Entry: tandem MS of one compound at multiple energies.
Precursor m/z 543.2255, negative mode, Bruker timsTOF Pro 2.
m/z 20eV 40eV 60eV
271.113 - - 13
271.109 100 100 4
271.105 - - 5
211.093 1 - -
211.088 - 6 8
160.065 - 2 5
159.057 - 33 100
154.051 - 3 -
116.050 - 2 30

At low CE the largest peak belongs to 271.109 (C15H15N2O3-); by high CE, 159.057 (C9H7N2O-) is largest.
{"adduct": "[2M-H]-", "formula": "C15H16N2O3", "smiles": "N#CCc1ccc(C(=O)NC(CC(=O)O)C2CC2)cc1", "name": "3-{[4-(cyanomethyl)phenyl]formamido}-3-cyclopropylpropanoic acid"}
